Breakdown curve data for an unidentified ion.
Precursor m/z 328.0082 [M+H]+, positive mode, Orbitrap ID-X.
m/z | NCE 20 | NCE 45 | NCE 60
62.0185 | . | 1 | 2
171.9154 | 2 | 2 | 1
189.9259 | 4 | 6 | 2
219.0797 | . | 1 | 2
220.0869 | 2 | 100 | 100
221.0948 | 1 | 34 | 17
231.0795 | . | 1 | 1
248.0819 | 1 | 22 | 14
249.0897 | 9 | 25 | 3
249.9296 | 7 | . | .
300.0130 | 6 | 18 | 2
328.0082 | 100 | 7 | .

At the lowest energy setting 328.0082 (C15H11BrN3O+) is the base peak; at the highest, 220.0869 (C14H10N3+) is.
What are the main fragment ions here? 300.0130 C14H11BrN3+; 249.0897 C15H11N3O+; 248.0819 C15H10N3O+; 221.0948 C14H11N3+; 220.0869 C14H10N3+. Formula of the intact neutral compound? C15H10BrN3O. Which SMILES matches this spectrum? O=C1Cc2c([nH]c3ccc(Br)cc23)-c2ncccc2N1. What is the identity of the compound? 1-Azakenpaullone.
